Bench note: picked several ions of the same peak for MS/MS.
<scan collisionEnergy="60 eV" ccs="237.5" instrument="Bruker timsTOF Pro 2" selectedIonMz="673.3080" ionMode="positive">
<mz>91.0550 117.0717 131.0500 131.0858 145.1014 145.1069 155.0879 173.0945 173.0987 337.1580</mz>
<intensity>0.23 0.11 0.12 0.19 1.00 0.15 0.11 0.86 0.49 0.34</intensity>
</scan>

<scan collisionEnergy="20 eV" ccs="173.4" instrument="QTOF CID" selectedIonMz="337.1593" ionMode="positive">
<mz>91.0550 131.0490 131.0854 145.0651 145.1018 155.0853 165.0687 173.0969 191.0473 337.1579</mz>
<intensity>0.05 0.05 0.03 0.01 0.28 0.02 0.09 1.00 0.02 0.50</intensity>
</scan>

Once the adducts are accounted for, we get 336.1504 from 673.3080 as [2M+H]+; 336.1520 from 337.1593 as [M+H]+.
Formula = C17H24N2O3S
Fragments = from the [M+H]+ precursor, 173.0969 C12H13O+, 165.0687 C5H13N2O2S+, 145.1018 C11H13+, 131.0490 C9H7O+, 91.0550 C7H7+
Smiles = CS(=O)(=O)NC1CCN(C(=O)C2(CCc3ccccc3)CC2)C1
